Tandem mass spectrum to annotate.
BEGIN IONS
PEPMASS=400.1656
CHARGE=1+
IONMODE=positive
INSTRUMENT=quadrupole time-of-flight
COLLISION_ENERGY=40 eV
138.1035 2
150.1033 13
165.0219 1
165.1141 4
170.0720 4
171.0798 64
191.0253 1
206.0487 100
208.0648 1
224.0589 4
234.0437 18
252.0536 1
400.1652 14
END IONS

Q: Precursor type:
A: [M+H]+
Q: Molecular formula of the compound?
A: C19H22ClN7O
Q: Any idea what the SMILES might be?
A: Cc1cc(C)n(-c2ccc(Cl)c(C(=O)N3CCCC(c4n[nH]c(C)n4)C3)n2)n1
